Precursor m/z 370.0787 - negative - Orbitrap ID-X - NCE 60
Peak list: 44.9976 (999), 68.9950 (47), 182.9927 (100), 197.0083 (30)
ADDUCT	[M+HCOO]-
NEUTRAL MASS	325.0805
CANDIDATE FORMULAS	C12H15ClF3N3O2 (0.0 ppm), C15H19NO3S2 (-0.4 ppm), C11H16FNO9 (-1.3 ppm), C7H16Cl2F3N7 (+2.7 ppm), C12H17F2NO5S (+2.9 ppm); 32 CHNOPSFCl formulas within 5 ppm
FORMULA	C12H15ClF3N3O2
SMILES	Cc1c(Cl)c(C(F)(F)F)nn1CC(=O)NCC1CCCO1
